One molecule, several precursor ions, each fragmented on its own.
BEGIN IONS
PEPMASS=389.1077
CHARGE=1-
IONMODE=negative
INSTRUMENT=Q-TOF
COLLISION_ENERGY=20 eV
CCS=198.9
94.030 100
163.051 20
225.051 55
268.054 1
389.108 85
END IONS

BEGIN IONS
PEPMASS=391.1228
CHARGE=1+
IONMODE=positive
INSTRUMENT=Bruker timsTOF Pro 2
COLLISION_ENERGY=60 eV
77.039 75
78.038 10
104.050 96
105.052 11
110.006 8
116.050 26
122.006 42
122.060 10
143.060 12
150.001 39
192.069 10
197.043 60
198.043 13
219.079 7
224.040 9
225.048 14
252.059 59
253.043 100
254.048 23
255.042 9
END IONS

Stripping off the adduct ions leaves 390.1150 from 389.1077 as [M-H]-, 390.1155 from 391.1228 as [M+H]+.
1. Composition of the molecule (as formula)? C21H18N4O2S
2. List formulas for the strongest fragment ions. from the [M+H]+ precursor, 253.043 C14H9N2OS+; 252.059 C14H10N3S+; 225.048 C13H9N2S+; 104.050 C7H6N+; 77.039 C6H5+
3. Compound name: N-[2-(2-oxo-1,2-dihydropyridin-1-yl)ethyl]-1-phenyl-3-(thiophen-2-yl)-1H-pyrazole-4-carboxamide
4. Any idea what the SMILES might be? O=C(NCCn1ccccc1=O)c1cn(-c2ccccc2)nc1-c1cccs1
